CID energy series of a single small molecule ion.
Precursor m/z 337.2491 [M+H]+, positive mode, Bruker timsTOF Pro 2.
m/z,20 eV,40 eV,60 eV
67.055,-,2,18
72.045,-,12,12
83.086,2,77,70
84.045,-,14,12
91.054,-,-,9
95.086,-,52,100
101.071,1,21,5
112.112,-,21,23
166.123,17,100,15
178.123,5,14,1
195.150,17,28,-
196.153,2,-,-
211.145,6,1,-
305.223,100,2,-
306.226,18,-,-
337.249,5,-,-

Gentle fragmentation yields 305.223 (C18H29N2O2+) as the main ion, while stronger fragmentation makes 95.086 (C7H11+) the main ion.
Question: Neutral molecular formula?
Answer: C19H32N2O3
Question: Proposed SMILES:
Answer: COC1(CNC(=O)C2CN(C(=O)C3CCCCC3)C2)CCCCC1
